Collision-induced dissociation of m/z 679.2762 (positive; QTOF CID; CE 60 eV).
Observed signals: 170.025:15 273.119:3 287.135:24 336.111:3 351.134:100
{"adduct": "[2M+Na]+", "formula": "C13H23F3N2O2S"}
